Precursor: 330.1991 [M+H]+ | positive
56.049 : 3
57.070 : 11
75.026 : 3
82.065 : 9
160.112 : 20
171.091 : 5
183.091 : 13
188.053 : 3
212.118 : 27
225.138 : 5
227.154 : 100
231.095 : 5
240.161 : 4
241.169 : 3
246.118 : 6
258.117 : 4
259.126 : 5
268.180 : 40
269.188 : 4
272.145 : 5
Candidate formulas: C17H29FNO2P (-0.5 ppm), C18H29ClFNO (-1.1 ppm), C19H27N3S (-2.3 ppm); 13 CHNOPSFCl formulas within 5 ppm. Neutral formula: C19H27N3S. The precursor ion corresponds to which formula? C19H28N3S+. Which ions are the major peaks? 268.180 C17H22N3+; 246.118 C14H18N2S+; 227.154 C15H19N2+; 212.118 C13H14N3+; 183.091 C12H11N2+; 160.112 C11H14N+; 82.065 C5H8N+; 57.070 C4H9+. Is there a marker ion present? 57.070 = butyl cation. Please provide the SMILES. CCSC1=NC2(CCNCC2)N=C1c1ccc(C(C)(C)C)cc1. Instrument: Orbitrap ID-X. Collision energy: NCE 60.
